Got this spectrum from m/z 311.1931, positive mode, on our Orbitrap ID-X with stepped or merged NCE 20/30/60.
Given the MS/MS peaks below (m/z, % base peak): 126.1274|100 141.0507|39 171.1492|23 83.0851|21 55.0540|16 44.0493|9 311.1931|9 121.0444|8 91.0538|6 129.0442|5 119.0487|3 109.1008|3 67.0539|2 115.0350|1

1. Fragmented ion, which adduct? [M+H]+
2. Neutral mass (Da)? 310.1857
3. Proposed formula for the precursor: C17H25F2N2O+
4. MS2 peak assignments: 171.1492 C9H19N2O+; 141.0507 C8H7F2+; 126.1274 C8H16N+; 83.0851 C6H11+; 55.0540 C4H7+
5. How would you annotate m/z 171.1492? C9H19N2O+
6. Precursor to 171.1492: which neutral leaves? C8H6F2
7. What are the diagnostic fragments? 91.0538 = benzyl/tropylium
8. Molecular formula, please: C17H24F2N2O
9. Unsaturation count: 6
10. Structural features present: amide; primary amine; benzene ring; aryl fluoride
11. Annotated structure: c1c(C(C)NC(=O)C(N)CC2CCCCC2)ccc(F)c1F
